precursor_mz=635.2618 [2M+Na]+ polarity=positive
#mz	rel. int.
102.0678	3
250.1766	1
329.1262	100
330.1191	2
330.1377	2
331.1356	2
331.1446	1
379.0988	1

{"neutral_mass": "306.1368", "formula": "C19H18N2O2", "precursor_ion": "C38H36N4NaO4+", "fragments": "329.1262 C19H18N2NaO2+", "instrument": "Bruker timsTOF Pro 2", "collision_energy": "40 eV", "ccs": "255.7"}
